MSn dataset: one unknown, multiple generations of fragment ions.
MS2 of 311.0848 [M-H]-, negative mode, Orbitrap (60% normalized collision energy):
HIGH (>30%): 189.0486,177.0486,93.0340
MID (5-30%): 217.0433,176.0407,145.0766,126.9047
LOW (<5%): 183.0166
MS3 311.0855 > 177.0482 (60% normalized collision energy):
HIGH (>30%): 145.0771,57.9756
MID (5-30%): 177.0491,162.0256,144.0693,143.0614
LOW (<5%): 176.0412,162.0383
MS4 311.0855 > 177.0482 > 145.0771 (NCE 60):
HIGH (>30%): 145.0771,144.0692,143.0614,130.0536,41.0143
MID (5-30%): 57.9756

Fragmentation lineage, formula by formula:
C17H15N2O2S- -(C8H6O2)-> C9H9N2S- -(S)-> C9H9N2-
From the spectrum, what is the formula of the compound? C17H16N2O2S
Proposed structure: Cc1cc2nc(SCC(=O)c3ccc(O)cc3)[nH]c2cc1C
What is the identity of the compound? 2-[(5,6-dimethyl-1H-benzimidazol-2-yl)sulfanyl]-1-(4-hydroxyphenyl)ethanone
